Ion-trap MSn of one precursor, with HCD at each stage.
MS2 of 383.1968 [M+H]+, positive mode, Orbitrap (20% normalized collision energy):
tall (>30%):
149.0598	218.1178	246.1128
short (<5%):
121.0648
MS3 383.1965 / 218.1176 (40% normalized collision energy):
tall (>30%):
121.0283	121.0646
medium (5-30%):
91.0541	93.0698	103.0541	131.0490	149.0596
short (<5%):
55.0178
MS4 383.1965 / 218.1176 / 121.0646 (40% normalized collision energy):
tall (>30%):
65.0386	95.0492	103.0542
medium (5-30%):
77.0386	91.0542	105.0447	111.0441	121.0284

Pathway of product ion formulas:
C22H27N2O4+, minus C9H11NO2 gives C13H16NO2+, minus C5H7NO gives C8H9O+
What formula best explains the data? C22H26N2O4
In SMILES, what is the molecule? CCOc1ccccc1C(=O)N1CCCC1C(=O)NCCc1ccc(O)cc1
